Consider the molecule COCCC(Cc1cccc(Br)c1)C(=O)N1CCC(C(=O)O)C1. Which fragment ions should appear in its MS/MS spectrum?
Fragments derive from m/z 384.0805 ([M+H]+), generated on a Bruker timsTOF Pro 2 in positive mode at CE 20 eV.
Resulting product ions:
116.072   37 = C5H10NO2+ | 236.992   505 = C11H10BrO+ | 269.018   112 = C12H14BrO2+ | 352.055   1000 = C16H19BrNO3+ | 384.081   330 = C17H23BrNO4+
Ion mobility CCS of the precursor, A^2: 177.1
